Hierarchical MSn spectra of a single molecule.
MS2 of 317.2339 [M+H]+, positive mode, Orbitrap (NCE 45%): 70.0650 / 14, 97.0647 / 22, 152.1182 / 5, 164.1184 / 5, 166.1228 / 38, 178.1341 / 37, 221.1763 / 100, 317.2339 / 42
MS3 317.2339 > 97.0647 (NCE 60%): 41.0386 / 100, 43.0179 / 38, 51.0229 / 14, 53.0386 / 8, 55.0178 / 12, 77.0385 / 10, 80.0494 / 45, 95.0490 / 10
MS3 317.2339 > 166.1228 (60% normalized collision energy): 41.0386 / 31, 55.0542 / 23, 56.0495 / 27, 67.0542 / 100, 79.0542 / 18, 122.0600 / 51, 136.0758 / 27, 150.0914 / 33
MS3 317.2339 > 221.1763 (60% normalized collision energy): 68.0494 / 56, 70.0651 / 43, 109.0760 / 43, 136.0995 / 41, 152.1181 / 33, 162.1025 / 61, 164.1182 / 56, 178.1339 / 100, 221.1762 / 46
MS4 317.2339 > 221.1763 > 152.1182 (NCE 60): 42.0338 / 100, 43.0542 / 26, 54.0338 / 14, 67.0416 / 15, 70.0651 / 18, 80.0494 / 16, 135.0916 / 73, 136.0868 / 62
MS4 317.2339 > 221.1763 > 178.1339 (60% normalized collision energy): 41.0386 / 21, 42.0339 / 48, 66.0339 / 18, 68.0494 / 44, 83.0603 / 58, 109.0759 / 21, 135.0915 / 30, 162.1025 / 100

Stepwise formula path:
C18H29N4O+ -(C12H20N4)-> C6H9O+
C18H29N4O+ -(C8H13N3)-> C10H16NO+
C18H29N4O+ -(C6H8O)-> C12H21N4+ -(C4H7N)-> C8H14N3+
C18H29N4O+ -(C6H8O)-> C12H21N4+ -(C2H5N)-> C10H16N3+
Formula: C18H28N4O. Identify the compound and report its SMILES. Cc1cc(N2CCN(C(=O)C3CC3(C)C)CC2)nc(C(C)C)n1.
